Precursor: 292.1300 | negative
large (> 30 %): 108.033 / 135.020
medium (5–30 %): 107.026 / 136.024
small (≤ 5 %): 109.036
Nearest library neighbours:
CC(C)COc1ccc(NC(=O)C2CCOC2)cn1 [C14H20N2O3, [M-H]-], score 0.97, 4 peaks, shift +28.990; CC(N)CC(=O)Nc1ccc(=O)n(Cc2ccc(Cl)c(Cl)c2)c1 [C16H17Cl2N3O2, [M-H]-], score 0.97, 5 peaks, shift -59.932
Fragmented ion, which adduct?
[M-H]-
Exact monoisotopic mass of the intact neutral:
293.1376
Formula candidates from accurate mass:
C14H19N3O4 (-1.0 ppm), C14H25ClFNS (-2.6 ppm), C15H20FN3S (+3.7 ppm), C7H16F5N7 (-5.0 ppm), C13H24ClNO4 (-7.2 ppm); 21 CHNOPSFCl formulas within 10 ppm
Composition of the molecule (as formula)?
C14H19N3O4
Fragment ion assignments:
135.020 C6H3N2O2-, 108.033 C5H4N2O-, 107.026 C5H3N2O-
Q: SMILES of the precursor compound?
COc1ccc(NC(=O)CN2CCCCC(O)C2=O)cn1
Compound:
2-(3-hydroxy-2-oxoazepan-1-yl)-N-(6-methoxypyridin-3-yl)acetamide
Instrument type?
Bruker timsTOF Pro 2
Which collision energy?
60 eV
Collision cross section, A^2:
172.8
